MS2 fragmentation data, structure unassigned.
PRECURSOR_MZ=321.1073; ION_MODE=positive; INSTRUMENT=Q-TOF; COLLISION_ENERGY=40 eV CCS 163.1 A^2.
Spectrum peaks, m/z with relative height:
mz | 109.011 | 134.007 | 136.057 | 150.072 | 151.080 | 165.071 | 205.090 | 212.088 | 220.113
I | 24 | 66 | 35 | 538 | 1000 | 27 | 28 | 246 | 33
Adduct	[M+H]+
Neutral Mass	320.0995
Precursor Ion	C16H18FN2O2S+
Fragments	212.088 C14H11FN+; 150.072 C9H9FN+; 136.057 C8H7FN+
Formula	C16H17FN2O2S
Rdbe	9
Groups	aniline nitrogen, sulfonamide, benzene ring, aryl fluoride
Smiles	c1(S(N)(=O)=O)ccccc1CN1CCCc2cccc(F)c21
